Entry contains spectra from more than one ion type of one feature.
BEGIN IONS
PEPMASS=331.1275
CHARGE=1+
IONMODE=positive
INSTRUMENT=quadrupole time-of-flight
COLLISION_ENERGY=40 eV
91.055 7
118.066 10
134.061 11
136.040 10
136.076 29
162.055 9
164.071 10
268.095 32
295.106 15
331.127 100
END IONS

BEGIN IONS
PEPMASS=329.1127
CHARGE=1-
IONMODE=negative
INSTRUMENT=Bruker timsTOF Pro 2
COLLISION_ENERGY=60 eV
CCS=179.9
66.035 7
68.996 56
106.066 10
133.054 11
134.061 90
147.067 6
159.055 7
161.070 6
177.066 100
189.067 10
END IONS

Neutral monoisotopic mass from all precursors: 330.1202 from 331.1275 as [M+H]+, 330.1200 from 329.1127 as [M-H]-.
1. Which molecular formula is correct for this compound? C15H17F3N2O3
2. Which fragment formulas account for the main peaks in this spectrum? from the [M-H]- precursor, 189.067 C10H9N2O2-; 177.066 C9H9N2O2-; 134.061 C8H8NO-; 133.054 C8H7NO-; 68.996 CF3-
3. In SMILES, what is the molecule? O=C(c1cc(C2CC2)[nH]c(=O)c1)N1CCC(O)(C(F)(F)F)CC1
